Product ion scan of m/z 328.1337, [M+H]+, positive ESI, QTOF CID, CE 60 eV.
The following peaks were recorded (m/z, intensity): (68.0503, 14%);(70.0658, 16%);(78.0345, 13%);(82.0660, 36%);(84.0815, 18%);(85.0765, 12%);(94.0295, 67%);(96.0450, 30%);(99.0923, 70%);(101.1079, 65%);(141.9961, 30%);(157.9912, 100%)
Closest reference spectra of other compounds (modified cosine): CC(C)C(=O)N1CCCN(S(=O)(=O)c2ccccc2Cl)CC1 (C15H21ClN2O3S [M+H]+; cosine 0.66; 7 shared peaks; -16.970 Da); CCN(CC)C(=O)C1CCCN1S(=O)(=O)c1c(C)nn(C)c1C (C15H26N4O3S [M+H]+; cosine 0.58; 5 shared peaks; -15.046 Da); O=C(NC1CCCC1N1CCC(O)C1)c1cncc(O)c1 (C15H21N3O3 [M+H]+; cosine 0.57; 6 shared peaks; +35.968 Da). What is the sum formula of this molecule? C14H21N3O4S. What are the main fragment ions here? 157.9912 C5H4NO3S+; 99.0923 C5H11N2+; 94.0295 C5H4NO+. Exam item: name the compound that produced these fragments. 1-{4-[(4-ethoxypyridin-3-yl)sulfonyl]-1,4-diazepan-1-yl}ethan-1-one. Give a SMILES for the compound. CCOc1ccncc1S(=O)(=O)N1CCCN(C(C)=O)CC1.
